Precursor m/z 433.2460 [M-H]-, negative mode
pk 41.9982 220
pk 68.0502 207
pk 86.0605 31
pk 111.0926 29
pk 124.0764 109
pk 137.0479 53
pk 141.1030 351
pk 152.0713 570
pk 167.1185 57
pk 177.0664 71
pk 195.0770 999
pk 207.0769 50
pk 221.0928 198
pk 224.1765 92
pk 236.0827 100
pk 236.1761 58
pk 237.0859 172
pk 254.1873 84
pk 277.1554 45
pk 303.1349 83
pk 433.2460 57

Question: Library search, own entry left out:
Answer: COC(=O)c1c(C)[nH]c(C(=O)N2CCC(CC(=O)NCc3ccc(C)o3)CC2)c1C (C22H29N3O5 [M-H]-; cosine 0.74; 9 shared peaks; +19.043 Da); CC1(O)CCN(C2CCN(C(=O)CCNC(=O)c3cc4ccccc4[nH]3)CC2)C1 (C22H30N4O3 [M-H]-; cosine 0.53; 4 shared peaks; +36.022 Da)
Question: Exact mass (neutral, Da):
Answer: 434.2529
Question: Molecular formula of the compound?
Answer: C22H34N4O5
Question: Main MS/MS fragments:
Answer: 224.1765 C12H22N3O-; 221.0928 C11H13N2O3-; 195.0770 C9H11N2O3-; 152.0713 C8H10NO2-; 141.1030 C7H13N2O-; 124.0764 C7H10NO-; 68.0502 C4H6N-; 41.9982 CNO-
Question: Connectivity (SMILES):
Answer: COC(=O)c1c(C)[nH]c(C(=O)N2CCC(CC(=O)NCCN3CCOCC3)CC2)c1C
Question: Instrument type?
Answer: Orbitrap ID-X
Question: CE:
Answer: 60% (normalized)
